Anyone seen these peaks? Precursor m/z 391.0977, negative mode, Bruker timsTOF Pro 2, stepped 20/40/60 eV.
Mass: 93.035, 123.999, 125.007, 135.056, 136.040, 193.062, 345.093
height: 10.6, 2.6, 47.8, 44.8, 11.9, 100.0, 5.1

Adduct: [M+HCOO]-
Neutral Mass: 346.0987
Candidate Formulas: C17H18N2O4S (+2.2 ppm), C19H20Cl2N2 (-2.5 ppm), C16H23ClO4S (-3.1 ppm), C17H21ClF2OS (+7.3 ppm), C16H21F2O2PS (+7.8 ppm); 94 CHNOPSFCl formulas within 10 ppm
Formula: C17H18N2O4S
Fragments: 193.062 C9H9N2O3-; 136.040 C7H6NO2-; 125.007 C6H5OS-
Rdbe: 10
Groups: amide, benzene ring
Smiles: NC(=O)c1cccc(OCC(=O)NCCS(=O)c2ccccc2)c1
